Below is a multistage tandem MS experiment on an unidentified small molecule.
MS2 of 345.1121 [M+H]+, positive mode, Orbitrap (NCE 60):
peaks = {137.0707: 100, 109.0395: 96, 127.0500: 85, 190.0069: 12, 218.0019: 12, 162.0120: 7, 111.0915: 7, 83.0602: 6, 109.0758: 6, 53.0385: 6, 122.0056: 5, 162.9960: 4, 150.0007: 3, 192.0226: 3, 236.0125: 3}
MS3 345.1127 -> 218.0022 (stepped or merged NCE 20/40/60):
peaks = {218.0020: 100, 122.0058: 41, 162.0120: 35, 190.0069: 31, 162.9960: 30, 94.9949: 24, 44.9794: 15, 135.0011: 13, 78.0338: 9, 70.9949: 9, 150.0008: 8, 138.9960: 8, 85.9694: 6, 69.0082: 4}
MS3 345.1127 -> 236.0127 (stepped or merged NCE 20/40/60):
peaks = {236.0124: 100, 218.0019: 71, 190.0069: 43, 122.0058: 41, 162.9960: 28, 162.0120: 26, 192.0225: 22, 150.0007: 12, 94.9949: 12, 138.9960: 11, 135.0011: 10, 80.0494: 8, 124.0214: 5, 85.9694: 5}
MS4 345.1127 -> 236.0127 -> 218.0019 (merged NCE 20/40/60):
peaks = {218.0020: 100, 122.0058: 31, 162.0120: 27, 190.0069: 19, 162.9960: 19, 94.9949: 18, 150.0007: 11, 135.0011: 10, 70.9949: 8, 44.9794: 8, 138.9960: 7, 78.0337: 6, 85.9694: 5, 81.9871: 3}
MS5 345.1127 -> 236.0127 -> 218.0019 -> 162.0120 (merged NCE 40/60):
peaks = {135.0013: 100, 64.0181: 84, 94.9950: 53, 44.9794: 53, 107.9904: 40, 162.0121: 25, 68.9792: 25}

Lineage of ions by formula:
C15H17N6O2S+ -(C6H13N3)-> C9H4N3O2S+
Question: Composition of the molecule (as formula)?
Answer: C15H16N6O2S
Question: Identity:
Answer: N-[4-(5-carbamoyl-1H-pyrrol-3-yl)-1,3-thiazol-2-yl]-1-ethyl-3-methyl-1H-pyrazole-5-carboxamide
Question: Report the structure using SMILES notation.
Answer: CCn1nc(C)cc1C(=O)Nc1nc(-c2c[nH]c(C(N)=O)c2)cs1
